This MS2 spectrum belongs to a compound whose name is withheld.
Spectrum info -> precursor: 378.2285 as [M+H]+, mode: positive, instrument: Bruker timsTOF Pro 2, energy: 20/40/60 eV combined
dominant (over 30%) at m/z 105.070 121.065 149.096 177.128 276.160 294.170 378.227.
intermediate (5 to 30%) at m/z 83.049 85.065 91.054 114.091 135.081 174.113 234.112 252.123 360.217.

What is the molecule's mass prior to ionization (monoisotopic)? 377.2202
Write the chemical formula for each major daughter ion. 294.170 C16H24NO4+, 276.160 C16H22NO3+, 177.128 C12H17O+, 149.096 C10H13O+, 105.070 C8H9+
Give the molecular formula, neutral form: C21H31NO5
Equivalents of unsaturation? 7
Inferred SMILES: Cc1ccc(C(C)C)c(OC(C)C(=O)N(CCC(=O)O)C2CCOCC2)c1
